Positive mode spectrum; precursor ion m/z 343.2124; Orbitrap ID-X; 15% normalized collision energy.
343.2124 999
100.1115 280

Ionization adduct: [M+H]+. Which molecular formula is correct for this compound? C19H26N4O2. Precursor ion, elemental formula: C19H27N4O2+. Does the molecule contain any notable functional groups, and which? ester, tertiary amine, benzene ring, imidazole. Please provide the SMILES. CCOC(=O)c1c(C)nc2n(CCN(CC)CC)c3ccccc3n12. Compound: ethyl 9-[2-(diethylamino)ethyl]-2-methyl-9H-imidazo[1,2-a]benzimidazole-3-carboxylate.
